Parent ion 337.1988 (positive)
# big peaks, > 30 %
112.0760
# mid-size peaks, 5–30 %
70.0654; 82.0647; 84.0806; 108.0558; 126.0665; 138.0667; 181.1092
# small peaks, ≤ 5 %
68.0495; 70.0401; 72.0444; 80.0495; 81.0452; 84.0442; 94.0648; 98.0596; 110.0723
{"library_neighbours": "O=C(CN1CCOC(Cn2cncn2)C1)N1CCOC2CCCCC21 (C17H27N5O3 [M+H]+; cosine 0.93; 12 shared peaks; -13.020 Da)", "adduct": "[M+H]+", "candidate_formulas": "C15H24N6O3 (+1.6 ppm), C23H25FO (+7.7 ppm), C15H29FN2O3S (+9.6 ppm); 29 CHNOPSFCl formulas within 10 ppm", "formula": "C15H24N6O3", "fragments": "181.1092 C8H13N4O+; 138.0667 C6H8N3O+; 126.0665 C5H8N3O+; 112.0760 C6H10NO+; 108.0558 C5H6N3+", "name": "N-(2-oxoazepan-3-yl)-2-{2-[(1H-1,2,4-triazol-1-yl)methyl]morpholin-4-yl}acetamide", "smiles": "O=C(CN1CCOC(Cn2cncn2)C1)NC1CCCCNC1=O", "instrument": "Bruker timsTOF Pro 2", "collision_energy": "60 eV", "ccs": "177.4"}
